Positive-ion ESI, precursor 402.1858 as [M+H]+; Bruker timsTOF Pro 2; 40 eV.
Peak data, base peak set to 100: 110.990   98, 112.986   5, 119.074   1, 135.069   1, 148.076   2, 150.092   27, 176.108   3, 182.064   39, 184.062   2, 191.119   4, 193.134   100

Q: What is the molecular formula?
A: C21H27N3O3S
Q: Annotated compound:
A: N-{1-[4-(3-methoxyphenyl)piperazin-1-yl]-3-methyl-1-oxobutan-2-yl}thiophene-2-carboxamide
Q: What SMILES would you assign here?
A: COc1cccc(N2CCN(C(=O)C(NC(=O)c3cccs3)C(C)C)CC2)c1
